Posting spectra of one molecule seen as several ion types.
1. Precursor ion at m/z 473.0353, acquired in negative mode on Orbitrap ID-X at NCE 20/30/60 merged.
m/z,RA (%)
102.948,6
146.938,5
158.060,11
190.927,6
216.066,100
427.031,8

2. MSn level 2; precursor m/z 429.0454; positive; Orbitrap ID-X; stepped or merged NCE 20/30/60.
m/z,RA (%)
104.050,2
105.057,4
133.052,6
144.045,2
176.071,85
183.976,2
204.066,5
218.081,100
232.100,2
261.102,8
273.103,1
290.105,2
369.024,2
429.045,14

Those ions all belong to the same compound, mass 428.0371 from 473.0353 as [M+HCOO]-, 428.0381 from 429.0454 as [M+H]+.
Proposed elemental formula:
C20H17BrN2O4
Major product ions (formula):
from the [M+HCOO]- precursor, 427.031 C20H16BrN2O4-; 216.066 C12H10NO3-
In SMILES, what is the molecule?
O=C(COc1cc(C(=O)OC)nc2ccc(C)cc12)Nc1ccc(Br)cc1
